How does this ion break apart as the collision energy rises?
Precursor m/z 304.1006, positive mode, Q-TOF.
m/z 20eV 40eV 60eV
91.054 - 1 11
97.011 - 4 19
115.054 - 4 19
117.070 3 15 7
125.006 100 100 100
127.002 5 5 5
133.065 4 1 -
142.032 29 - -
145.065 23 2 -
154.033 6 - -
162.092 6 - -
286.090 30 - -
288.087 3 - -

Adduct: [M+H]+
Fragments: 286.090 C16H16NO2S+; 145.065 C10H9O+; 142.032 C6H8NOS+; 125.006 C6H5OS+; 117.070 C9H9+; 115.054 C9H7+; 97.011 C5H5S+; 91.054 C7H7+
Formula: C16H17NO3S
Smiles: Cc1ccc(C(=O)NCC(Cc2ccccc2)C(=O)O)s1
Name: 2-benzyl-3-[(5-methylthiophen-2-yl)formamido]propanoic acid
